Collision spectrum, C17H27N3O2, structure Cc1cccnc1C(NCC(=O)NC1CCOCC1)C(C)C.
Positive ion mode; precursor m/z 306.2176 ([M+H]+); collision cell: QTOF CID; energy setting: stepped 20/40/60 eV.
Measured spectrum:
306.2182 49 C17H28N3O2+
177.1395 20 C11H17N2+
148.1129 100 C10H14N+
133.0885 6 C9H11N+
132.0813 9 C9H10N+
118.0658 17 C8H8N+
107.0735 16 C7H9N+
106.0657 15 C7H8N+
Collision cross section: 181.3
